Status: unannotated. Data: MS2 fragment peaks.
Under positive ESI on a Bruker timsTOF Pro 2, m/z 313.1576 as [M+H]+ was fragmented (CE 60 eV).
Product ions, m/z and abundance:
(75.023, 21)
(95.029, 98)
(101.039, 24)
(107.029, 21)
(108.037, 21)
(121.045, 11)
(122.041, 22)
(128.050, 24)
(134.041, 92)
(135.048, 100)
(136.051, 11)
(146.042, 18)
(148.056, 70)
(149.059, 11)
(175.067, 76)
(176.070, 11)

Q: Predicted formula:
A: C16H17FN6
Q: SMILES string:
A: Fc1cccc(-n2ccc(CNC3CCc4ncnn4C3)n2)c1
